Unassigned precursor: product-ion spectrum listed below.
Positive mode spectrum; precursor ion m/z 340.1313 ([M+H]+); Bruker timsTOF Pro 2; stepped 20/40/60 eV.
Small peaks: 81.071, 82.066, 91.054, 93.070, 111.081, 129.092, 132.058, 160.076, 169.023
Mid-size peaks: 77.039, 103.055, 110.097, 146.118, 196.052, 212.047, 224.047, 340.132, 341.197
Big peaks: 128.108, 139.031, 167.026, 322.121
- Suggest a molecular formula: C17H22ClNO4
- In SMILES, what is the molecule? O=C(Cc1cc(Cl)cc2c1OCC2)NCC(O)C1CCOCC1
